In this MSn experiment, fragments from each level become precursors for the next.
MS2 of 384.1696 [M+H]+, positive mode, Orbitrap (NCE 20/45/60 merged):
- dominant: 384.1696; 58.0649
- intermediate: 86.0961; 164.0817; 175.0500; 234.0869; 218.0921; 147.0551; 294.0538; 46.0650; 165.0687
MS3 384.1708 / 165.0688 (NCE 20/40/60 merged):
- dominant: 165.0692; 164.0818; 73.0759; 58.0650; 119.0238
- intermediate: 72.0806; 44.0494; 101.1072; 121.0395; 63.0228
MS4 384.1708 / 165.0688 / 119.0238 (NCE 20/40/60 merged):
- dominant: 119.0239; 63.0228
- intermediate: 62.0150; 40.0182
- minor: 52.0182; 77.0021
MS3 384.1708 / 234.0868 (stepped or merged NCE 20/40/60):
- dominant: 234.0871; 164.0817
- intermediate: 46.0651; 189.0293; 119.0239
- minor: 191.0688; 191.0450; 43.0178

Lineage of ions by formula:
C16H26N5O4S+, minus C11H13N3O2 gives C5H13N2O2S+
What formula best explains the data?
C16H25N5O4S
Structure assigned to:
5-(4-{[3-(DIMETHYLAMINO)PROPYL]SULFAMOYL}-5-METHYLFURAN-2-YL)-N,N-DIMETHYL-1H-PYRAZOLE-4-CARBOXAMIDE
Which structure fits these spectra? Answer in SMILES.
c1(C(=O)N(C)C)cn[nH]c1-c1cc(S(=O)(=O)NCCCN(C)C)c(C)o1
